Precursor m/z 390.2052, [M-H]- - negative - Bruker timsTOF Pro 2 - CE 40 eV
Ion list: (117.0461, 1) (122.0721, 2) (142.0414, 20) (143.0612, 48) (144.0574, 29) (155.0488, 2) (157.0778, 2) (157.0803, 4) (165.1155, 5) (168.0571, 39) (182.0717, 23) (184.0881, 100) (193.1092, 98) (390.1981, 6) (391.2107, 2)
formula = C21H25N7O
smiles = C1CC(Nc2nccc3ccncc23)CN1c1nc(C(=O)N(C)C)nc(C)c1C
